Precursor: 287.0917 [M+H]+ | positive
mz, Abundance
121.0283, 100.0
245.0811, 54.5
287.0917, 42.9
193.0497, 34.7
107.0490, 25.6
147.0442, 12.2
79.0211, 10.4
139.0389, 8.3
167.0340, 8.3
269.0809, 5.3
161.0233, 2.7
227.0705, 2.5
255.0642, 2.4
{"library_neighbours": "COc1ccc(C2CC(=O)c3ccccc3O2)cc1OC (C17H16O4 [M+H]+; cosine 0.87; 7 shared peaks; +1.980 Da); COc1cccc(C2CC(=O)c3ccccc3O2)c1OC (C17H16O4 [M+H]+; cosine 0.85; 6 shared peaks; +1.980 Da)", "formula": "C16H14O5", "diagnostic_ions": "147.0442 = coumaroyl acylium", "class": "Chalcones and dihydrochalcones", "np_class": "Shikimates and Phenylpropanoids; Flavonoids; Chalcones", "groups": "ketone; phenol; methoxy; benzene ring", "smiles": "COc1c(C=CC(=O)c2ccc(O)cc2)ccc(O)c1O", "name": "Licochalcone B", "reported_from": "Glycyrrhiza inflata, Glycyrrhiza uralensis, Glycyrrhiza glabra, Glycyrrhiza aspera", "instrument": "Orbitrap ID-X", "collision_energy": "NCE 20%"}
